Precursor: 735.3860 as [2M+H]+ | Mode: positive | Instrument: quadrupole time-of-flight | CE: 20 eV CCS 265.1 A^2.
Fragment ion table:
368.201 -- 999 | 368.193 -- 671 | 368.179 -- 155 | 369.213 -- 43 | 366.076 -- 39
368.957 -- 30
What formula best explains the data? C21H25N3O3
